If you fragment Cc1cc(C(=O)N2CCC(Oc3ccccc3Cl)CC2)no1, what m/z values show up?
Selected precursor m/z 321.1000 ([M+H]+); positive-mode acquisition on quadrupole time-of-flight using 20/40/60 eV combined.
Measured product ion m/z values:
321.101 15 (C16H18ClN2O3+), 193.098 87 (C10H13N2O2+), 165.103 3 (C9H13N2O+), 151.087 7 (C8H11N2O+), 139.051 54 (C6H7N2O2+), 127.051 3 (C5H7N2O2+), 110.061 23 (C6H8NO+), 110.024 100 (C5H4NO2+), 96.045 7 (C5H6NO+), 92.051 2 (C6H6N+), 84.082 10 (C5H10N+), 84.045 3 (C4H6NO+), 82.066 9 (C5H8N+), 82.030 4 (C4H4NO+), 80.051 2 (C5H6N+)
Collision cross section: 172.9
